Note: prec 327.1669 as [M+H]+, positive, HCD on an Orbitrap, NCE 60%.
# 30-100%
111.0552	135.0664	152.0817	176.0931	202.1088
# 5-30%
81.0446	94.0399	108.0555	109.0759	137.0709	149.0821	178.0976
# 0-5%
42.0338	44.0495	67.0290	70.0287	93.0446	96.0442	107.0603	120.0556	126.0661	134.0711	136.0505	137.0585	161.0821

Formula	C15H18N8O
Smiles	COc1cc(N2CCN(c3nccn4c(C)nnc34)CC2)ncn1
